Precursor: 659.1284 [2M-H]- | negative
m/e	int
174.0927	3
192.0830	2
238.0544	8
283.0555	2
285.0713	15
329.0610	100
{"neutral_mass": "330.0686", "formula": "C13H15FN2O5S", "fragments": "285.0713 C12H14FN2O3S-, 238.0544 C11H12NO3S-, 174.0927 C11H12NO-", "smiles": "CNS(=O)(=O)c1cc(C(=O)N2CCCC2C(=O)O)ccc1F", "instrument": "Bruker timsTOF Pro 2", "collision_energy": "20/40/60 eV combined", "ccs": "227.4"}
